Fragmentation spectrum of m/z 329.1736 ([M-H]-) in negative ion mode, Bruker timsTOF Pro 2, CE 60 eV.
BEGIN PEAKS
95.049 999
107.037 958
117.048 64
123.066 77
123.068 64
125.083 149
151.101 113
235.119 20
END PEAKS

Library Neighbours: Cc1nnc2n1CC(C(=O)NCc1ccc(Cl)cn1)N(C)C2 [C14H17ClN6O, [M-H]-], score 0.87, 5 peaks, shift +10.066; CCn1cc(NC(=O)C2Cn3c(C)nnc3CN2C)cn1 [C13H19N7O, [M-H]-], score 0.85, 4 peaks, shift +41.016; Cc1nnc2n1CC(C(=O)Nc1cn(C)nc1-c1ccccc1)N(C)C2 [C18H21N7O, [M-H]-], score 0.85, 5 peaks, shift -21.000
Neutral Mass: 330.1804
Candidate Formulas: C16H22N6O2 (+1.4 ppm), C9H27FN8S2 (+7.5 ppm), C12H28ClFN4O3 (-7.6 ppm); 36 CHNOPSFCl formulas within 10 ppm
Formula: C16H22N6O2
Fragments: 151.101 C7H11N4-; 125.083 C5H9N4-; 123.068 C5H7N4-; 107.037 C4H3N4-
Groups: amide, methoxy, tertiary amine, pyridine
Name: N-[2-(2-methoxypyridin-3-yl)ethyl]-3,7-dimethyl-5H,6H,7H,8H-[1,2,4]triazolo[4,3-a]pyrazine-6-carboxamide
Smiles: COc1ncccc1CCNC(=O)C1Cn2c(C)nnc2CN1C
